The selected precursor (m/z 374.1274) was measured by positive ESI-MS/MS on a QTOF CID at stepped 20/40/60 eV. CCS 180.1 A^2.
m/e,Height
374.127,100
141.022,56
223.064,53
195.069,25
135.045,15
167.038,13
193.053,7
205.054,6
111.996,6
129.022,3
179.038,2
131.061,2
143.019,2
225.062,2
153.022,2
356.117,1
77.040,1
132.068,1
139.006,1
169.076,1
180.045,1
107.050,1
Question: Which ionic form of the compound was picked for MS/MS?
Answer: [M+H]+
Question: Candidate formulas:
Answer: C19H20ClN3O3 (+2.2 ppm), C15H13F2N9O (-2.7 ppm), C11H17FN9O3P (+6.8 ppm), C11H21F2N5O5S (-8.1 ppm); 104 CHNOPSFCl formulas within 10 ppm
Question: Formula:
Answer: C19H20ClN3O3
Question: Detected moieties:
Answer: carboxylic acid; amide; benzene ring; pyridine; piperidine; aryl chloride
Question: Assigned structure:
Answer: O=C(O)c1cccc(CNC(=O)C2CCN(c3ccc(Cl)cn3)CC2)c1
